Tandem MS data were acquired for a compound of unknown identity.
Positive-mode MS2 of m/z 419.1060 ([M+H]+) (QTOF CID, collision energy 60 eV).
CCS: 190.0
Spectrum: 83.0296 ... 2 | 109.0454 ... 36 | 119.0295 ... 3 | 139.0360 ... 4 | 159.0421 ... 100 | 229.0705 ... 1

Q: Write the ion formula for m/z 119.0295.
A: C8H4F+
Q: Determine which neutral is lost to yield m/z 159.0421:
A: C10H13FN2O3S
Q: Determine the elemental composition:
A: C18H18F4N2O3S
Q: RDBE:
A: 9
Q: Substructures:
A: aniline nitrogen, sulfonamide, benzene ring, morpholine, trifluoromethyl, aryl fluoride
Q: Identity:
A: 4-fluoro-3-(morpholine-4-sulfonyl)-N-{[2-(trifluoromethyl)phenyl]methyl}aniline
Q: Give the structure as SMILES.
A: O=S(=O)(c1cc(NCc2ccccc2C(F)(F)F)ccc1F)N1CCOCC1
